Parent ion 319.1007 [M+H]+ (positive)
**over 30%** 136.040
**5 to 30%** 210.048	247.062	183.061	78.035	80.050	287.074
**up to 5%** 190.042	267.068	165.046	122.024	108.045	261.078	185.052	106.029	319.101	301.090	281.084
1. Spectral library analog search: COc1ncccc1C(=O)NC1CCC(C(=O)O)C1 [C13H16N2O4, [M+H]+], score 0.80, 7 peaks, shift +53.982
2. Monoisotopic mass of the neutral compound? 318.0928
3. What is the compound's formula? C15H12F2N4O2
4. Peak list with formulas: 247.062 C14H7N4O+; 210.048 C9H6F2N3O+; 136.040 C7H6NO2+
5. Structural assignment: COc1ncccc1C(=O)Nc1ccc2[nH]c(C(F)F)nc2c1
6. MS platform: Bruker timsTOF Pro 2
7. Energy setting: 40 eV
8. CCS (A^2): 175.4
